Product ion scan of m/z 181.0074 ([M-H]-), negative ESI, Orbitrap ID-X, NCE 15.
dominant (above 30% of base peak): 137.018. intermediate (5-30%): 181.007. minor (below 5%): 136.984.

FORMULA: C7H6N2O2S
FRAGMENTS: 137.018 C6H5N2S-
CLASS: Imidazothiazoles
SMILES: Cc1nc2sccn2c1C(=O)O
